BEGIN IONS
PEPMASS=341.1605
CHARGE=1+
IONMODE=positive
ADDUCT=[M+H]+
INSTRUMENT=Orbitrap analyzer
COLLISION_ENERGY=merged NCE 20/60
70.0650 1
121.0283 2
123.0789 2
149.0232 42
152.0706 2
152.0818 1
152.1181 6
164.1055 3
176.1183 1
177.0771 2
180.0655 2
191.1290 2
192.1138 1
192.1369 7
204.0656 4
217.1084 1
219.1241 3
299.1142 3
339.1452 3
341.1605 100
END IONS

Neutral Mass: 340.1535
Formula: C18H20N4O3
Smiles: Cc1nc(N2CCCC2)nc(C)c1NC(=O)c1ccc2c(c1)OCO2
